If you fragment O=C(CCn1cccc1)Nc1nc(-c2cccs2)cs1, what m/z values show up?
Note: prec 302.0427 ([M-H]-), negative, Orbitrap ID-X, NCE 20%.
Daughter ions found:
5-30%: 66.0343 [C4H4N-] 180.9891 [C7H5N2S2-] 234.9996 [C10H7N2OS2-]
above 30% of base peak: 302.0417 [C14H12N3OS2-]
